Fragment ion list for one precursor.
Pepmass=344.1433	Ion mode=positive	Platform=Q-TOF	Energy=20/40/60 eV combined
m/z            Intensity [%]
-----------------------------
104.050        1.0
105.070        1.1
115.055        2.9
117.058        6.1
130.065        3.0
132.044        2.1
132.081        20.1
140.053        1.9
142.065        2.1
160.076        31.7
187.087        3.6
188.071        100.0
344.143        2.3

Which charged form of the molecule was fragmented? [M+H]+. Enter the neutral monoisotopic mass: 343.1354. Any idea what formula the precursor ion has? C18H22N3O2S+. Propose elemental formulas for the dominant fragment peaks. 188.071 C11H10NO2+; 187.087 C11H11N2O+; 160.076 C10H10NO+; 132.081 C9H10N+; 117.058 C8H7N+. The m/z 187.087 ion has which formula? C11H11N2O+. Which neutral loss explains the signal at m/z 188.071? C7H12N2S. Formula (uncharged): C18H21N3O2S. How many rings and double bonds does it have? 10. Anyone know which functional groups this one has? amide; lactam; benzene ring; thiazole. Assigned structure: CCC(NC(=O)c1ccccc1N1CCCC1=O)c1nc(C)cs1.
